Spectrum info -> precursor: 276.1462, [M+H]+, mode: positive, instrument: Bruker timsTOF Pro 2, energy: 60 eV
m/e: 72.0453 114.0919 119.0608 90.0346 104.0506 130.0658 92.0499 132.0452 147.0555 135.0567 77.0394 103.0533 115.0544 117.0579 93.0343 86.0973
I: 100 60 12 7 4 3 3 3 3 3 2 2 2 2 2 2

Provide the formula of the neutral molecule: C13H17N5O2. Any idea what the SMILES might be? CN(C)C(=O)CCCn1nnn(-c2ccccc2)c1=O.
